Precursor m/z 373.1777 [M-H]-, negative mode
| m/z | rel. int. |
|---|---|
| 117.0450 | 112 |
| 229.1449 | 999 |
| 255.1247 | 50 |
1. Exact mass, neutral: 374.1855
2. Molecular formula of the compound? C21H22N6O
3. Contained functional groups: tertiary amine, nitrile, urea, benzene ring, piperidine, imidazole
4. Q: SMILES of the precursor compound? CN1CCC(NC(=O)Nc2ccc(C#N)cc2)CC1c1nc2ccccc2[nH]1
5. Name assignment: Glasdegib
6. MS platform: Orbitrap ID-X
7. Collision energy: NCE 30%
